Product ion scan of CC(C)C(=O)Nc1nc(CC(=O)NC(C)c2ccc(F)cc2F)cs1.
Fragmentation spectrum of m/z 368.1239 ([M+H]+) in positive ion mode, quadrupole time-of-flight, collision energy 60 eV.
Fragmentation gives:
mz = np.array([70.9953, 75.0232, 86.0064, 95.0297, 101.0390, 113.0172, 115.0132, 115.0351, 121.0452, 129.0451, 139.0357, 141.0123, 141.0515])
intensity = np.array([30, 132, 26, 43, 999, 704, 40, 46, 804, 79, 24, 132, 684])
ann = ["", "C6H3+", "C3H4NS+", "", "C8H5+", "C4H5N2S+", "", "C6H5F2+", "C8H6F+", "", "C8H5F2+", "", "C8H7F2+"]
